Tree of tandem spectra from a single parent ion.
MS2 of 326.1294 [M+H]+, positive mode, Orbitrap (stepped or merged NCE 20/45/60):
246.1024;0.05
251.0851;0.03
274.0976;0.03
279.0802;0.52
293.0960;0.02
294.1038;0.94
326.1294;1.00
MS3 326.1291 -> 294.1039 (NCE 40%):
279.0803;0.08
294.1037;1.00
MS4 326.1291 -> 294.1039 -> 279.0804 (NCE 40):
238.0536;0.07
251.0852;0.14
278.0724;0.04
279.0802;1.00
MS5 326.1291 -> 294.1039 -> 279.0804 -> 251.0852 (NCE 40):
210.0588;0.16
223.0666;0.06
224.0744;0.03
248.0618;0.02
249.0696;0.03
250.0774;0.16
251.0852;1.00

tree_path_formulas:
C18H17FN3O2+ -(CH4O)-> C17H13FN3O+ -(CH3)-> C16H10FN3O+ -(CO)-> C15H10FN3+
FORMULA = C18H16FN3O2
SMILES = c1(Nc2cc(F)ccc2C)c(C(=O)OC)cnc2nc(C)ccc12
